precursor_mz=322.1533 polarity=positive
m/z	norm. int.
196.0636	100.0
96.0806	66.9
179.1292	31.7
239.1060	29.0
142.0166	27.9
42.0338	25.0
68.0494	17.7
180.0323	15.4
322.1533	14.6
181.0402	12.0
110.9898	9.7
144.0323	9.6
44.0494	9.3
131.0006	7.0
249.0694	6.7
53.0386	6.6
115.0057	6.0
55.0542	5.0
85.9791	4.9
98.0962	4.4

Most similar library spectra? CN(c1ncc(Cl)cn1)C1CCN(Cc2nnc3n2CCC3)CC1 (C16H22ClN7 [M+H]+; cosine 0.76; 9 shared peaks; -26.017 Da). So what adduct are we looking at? [M+H]+. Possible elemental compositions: C13H24ClN3O4 (+1.5 ppm), C14H20ClN7 (-2.6 ppm), C16H23ClF3N (-3.4 ppm); 16 CHNOPSFCl formulas within 5 ppm. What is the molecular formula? C14H20ClN7. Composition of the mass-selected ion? C14H21ClN7+. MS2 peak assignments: 239.1060 C11H16ClN4+, 196.0636 C9H11ClN3+, 180.0323 C8H7ClN3+, 179.1292 C9H15N4+, 142.0166 C5H5ClN3+, 96.0806 C6H10N+, 68.0494 C4H6N+, 42.0338 C2H4N+. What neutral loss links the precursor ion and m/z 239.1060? C3H5N3. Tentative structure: n1cnn(C)c1CN1CCC(N(C)c2ncc(Cl)cn2)CC1. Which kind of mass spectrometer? Orbitrap ID-X, MSn scans merged into one pseudo-MS2. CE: merged NCE 20/30/40/60.
